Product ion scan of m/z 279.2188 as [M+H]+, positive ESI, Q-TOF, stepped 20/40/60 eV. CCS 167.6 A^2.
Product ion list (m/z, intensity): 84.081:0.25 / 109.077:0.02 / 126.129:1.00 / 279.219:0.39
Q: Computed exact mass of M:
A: 278.2107
Q: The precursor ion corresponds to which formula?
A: C15H27N4O+
Q: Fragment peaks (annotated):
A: 126.129 C8H16N+; 84.081 C5H10N+
Q: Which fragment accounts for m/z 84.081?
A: C5H10N+
Q: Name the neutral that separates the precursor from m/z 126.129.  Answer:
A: C7H11N3O
Q: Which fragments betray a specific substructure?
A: 84.081 = tetrahydropyridinium (piperidine type)
Q: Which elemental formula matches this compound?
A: C15H26N4O
Q: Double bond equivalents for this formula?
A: 5
Q: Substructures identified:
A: amide, tertiary amine, piperidine, imidazole
Q: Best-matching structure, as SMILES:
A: CC(C)N1CCCCC1C(=O)NCCc1nccn1C
Q: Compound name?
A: N-[2-(1-methyl-1H-imidazol-2-yl)ethyl]-1-(propan-2-yl)piperidine-2-carboxamide
